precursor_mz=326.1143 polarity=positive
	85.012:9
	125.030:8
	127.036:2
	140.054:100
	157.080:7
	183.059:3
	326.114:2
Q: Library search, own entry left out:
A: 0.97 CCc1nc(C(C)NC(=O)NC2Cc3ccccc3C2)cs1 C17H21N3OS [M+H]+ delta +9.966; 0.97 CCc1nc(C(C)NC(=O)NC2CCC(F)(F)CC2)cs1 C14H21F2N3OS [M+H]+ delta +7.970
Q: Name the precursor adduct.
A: [M+H]+
Q: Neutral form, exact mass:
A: 325.1060
Q: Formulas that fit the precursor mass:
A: C15H17F2N3OS (+3.0 ppm), C13H19F3NO3P (+4.8 ppm), C9H20ClN7O2S (-5.4 ppm), C11H16N7O3P (+5.5 ppm); 56 CHNOPSFCl formulas within 10 ppm
Q: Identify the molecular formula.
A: C15H17F2N3OS
Q: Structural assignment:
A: CCc1nc(C(C)NC(=O)NCc2cc(F)cc(F)c2)cs1
Q: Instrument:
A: Bruker timsTOF Pro 2
Q: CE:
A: stepped 20/40/60 eV
Q: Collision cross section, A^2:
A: 173.0
